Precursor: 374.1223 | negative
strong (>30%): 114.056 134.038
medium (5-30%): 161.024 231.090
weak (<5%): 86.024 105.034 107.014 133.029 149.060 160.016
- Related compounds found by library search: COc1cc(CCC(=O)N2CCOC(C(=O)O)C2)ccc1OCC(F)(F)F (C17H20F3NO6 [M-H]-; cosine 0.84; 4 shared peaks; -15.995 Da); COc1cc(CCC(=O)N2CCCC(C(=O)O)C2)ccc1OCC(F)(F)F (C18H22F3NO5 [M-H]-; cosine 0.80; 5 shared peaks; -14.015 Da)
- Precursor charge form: [M-H]-
- Elemental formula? C17H20F3NO5
- Resolved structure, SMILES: COc1cc(CCC(=O)N2CCCC2C(=O)O)ccc1OCC(F)(F)F
- Instrument: Bruker timsTOF Pro 2
- Energy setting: 60 eV
- Collision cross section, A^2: 184.7
